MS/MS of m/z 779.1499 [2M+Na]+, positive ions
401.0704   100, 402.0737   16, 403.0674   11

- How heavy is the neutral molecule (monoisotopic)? 378.0805
- Give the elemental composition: C18H19ClN2O3S
- Sum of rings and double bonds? 10
- Instrument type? Bruker timsTOF Pro 2
- Collision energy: 60 eV
- Collision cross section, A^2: 255.8
